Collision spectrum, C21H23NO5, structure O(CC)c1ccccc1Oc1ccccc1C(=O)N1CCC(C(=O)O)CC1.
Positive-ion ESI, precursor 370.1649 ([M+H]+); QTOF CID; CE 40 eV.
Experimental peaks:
185.060|8.0 (C12H9O2+)
212.047|7.1
213.055|100.0 (C13H9O3+)
241.087|45.5 (C15H13O3+)
